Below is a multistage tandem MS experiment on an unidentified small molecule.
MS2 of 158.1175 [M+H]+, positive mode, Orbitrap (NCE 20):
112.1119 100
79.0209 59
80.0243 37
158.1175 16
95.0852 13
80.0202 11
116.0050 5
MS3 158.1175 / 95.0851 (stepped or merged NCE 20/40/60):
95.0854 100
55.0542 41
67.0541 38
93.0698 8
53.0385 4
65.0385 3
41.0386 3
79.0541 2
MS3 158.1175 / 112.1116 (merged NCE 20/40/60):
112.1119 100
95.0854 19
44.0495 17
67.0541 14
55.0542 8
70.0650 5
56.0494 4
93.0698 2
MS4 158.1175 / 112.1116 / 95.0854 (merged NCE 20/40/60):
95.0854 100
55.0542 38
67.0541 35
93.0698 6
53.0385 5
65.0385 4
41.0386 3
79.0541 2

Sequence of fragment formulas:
C8H16NO2+, minus CH5NO2 gives C7H11+
C8H16NO2+, minus CH2O2 gives C7H14N+, minus H3N gives C7H11+
Which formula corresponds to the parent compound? C8H15NO2
Title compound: 1-Amino-2-methylcyclohexanecarboxylic acid
Suggested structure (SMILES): CC1CCCCC1(N)C(=O)O
